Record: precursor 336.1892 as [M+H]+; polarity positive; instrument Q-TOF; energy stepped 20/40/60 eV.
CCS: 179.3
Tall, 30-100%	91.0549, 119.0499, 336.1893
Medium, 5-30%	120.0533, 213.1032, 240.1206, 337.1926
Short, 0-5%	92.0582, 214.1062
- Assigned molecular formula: C18H23F2N3O
- Top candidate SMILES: CCCN(CC(F)F)C(=O)c1cccc(Cn2nc(C)cc2C)c1
